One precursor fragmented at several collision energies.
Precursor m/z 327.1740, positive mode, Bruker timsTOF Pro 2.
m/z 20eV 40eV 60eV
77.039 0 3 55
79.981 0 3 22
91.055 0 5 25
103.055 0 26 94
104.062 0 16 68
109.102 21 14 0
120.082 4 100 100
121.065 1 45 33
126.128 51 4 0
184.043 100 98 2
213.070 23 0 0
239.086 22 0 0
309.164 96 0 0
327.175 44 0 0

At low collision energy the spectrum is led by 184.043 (C8H10NO2S+); at high energy, 120.082 (C8H10N+) takes over.
{"adduct": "[M+H]+", "fragments": "309.164 C16H25N2O2S+, 239.086 C11H15N2O2S+, 213.070 C9H13N2O2S+, 184.043 C8H10NO2S+, 126.128 C8H16N+, 120.082 C8H10N+, 109.102 C8H13+, 104.062 C8H8+", "formula": "C16H26N2O3S", "smiles": "CC(NCC1(C(O)C(C)C)CC1)c1ccc(S(N)(=O)=O)cc1", "name": "4-[1-({[1-(1-hydroxy-2-methylpropyl)cyclopropyl]methyl}amino)ethyl]benzene-1-sulfonamide"}
